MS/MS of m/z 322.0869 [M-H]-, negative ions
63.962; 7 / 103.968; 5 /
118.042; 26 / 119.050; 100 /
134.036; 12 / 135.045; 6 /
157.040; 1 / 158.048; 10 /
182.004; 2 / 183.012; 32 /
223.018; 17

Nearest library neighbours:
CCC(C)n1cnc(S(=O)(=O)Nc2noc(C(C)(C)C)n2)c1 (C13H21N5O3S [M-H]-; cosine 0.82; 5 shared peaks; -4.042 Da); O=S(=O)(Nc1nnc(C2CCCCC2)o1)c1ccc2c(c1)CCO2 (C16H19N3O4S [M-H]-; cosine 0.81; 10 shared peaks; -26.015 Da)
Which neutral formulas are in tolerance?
C14H17N3O4S (+0.6 ppm), C12H19F2N3OS2 (+1.3 ppm), C10H20ClF2NO6 (-1.7 ppm), C16H19Cl2N3 (-4.4 ppm); 65 CHNOPSFCl formulas within 10 ppm
Provide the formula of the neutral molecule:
C14H17N3O4S
Write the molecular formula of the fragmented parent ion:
C14H16N3O4S-
Major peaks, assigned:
183.012 C8H7O3S-; 119.050 C8H7O-; 63.962 O2S-
What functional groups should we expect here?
sulfonamide; benzene ring
Any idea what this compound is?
N-(5-tert-butyl-1,2,4-oxadiazol-3-yl)-2,3-dihydro-1-benzofuran-5-sulfonamide
Give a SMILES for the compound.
c1(C(C)(C)C)nc(NS(=O)(=O)c2ccc3c(c2)CCO3)no1
Instrument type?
Bruker timsTOF Pro 2
Energy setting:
60 eV
CCS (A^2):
178.7
